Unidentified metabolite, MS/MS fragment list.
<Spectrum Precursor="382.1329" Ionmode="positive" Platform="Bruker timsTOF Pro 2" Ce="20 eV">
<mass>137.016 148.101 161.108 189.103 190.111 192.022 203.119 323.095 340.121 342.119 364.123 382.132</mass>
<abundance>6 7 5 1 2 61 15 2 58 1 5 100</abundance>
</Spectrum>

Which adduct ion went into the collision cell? [M+H]+
Which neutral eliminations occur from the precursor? H2O (water) to 364.123; C2H2O (ketene) to 340.121
Chemical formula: C21H20ClN3O2
Proposed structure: CC(=O)N1CCCN(Cc2ncc(-c3ccccc3Cl)o2)c2ccccc21
Give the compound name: 1-(5-{[5-(2-chlorophenyl)-1,3-oxazol-2-yl]methyl}-2,3,4,5-tetrahydro-1H-1,5-benzodiazepin-1-yl)ethan-1-one
